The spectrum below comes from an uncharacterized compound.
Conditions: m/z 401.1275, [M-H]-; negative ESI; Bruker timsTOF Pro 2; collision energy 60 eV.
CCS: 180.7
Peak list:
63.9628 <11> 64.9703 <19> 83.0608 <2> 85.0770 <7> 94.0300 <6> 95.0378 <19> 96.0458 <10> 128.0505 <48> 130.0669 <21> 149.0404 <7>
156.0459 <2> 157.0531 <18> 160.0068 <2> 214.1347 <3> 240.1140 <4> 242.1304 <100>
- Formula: C19H22N4O4S
- Output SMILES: Cc1noc(C)c1S(=O)(=O)N1CCN(C(=O)Cc2c[nH]c3ccccc23)CC1
